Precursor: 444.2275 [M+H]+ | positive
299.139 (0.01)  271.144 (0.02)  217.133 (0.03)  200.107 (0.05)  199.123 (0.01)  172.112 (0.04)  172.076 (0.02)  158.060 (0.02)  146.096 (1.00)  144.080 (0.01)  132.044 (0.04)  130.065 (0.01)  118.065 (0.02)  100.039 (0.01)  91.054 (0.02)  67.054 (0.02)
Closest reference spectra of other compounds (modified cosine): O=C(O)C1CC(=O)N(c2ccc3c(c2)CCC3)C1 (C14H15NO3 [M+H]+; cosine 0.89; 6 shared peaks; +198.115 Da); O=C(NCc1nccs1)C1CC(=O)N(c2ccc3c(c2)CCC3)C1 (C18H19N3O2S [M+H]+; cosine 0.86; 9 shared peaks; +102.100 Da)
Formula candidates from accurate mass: C22H29F4N3O2 (+1.4 ppm), C27H29N3O3 (-1.5 ppm), C21H34ClF4NO2 (-2.7 ppm); 59 CHNOPSFCl formulas within 5 ppm
Which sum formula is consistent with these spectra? C27H29N3O3
Fingerprint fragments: 91.054 = benzyl/tropylium
Annotated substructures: amide; lactam; benzene ring; piperidine
In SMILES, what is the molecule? O=C1Nc2ccccc2C1C1CCN(C(=O)C2CC(=O)N(c3ccc4c(c3)CCC4)C2)CC1
Instrument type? Orbitrap ID-X
Energy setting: 60% (normalized)
